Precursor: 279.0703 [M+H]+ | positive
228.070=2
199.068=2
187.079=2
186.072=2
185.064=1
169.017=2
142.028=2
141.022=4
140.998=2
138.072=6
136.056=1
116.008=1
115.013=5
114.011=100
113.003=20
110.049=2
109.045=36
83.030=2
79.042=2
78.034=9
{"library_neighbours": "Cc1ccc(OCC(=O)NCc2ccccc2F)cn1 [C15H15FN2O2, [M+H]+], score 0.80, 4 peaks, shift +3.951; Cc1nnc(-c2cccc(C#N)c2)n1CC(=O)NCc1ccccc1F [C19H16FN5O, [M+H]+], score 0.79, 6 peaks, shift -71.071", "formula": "C14H12ClFN2O", "fragments": "141.022 C6H6ClN2+; 138.072 C8H9FN+; 114.011 C5H5ClN+; 109.045 C7H6F+", "groups": "amide; benzene ring; pyridine; aryl fluoride; aryl chloride", "smiles": "CN(Cc1cccc(F)c1)C(=O)c1ccncc1Cl", "instrument": "Bruker timsTOF Pro 2", "collision_energy": "40 eV", "ccs": "162.3"}
